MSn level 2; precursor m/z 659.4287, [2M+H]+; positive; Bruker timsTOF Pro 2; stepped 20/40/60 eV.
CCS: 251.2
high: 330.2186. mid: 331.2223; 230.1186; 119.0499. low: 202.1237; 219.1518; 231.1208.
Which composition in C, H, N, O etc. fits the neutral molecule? C19H27N3O2
Deduced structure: Cc1ccc(C(=O)N2CCCC(C(=O)N3CCCC(N)C3)C2)cc1
